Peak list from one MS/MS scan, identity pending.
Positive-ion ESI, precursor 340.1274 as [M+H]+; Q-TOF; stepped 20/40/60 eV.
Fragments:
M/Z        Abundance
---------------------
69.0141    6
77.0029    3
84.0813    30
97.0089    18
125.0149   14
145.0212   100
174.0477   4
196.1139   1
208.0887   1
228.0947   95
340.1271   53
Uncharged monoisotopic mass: 339.1195
Main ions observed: 228.0947 C10H12F2N3O+, 145.0212 C5H3F2N2O+, 84.0813 C5H10N+
Which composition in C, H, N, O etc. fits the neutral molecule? C16H16F3N3O2
What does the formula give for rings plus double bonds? 9
Key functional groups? amide, benzene ring, pyrrolidine, pyrazole, aryl fluoride
Enter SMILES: O=C(c1cc(C(F)F)[nH]n1)N1CCCC1COc1ccc(F)cc1
